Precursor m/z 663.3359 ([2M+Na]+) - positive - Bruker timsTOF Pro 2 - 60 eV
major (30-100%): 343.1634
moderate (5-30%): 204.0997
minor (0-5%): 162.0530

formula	C17H24N2O4
fragments	343.1634 C17H24N2NaO4+; 204.0997 C10H15NNaO2+
smiles	O=C(NC1CC2CCC1O2)N(Cc1ccco1)CC1CCCO1
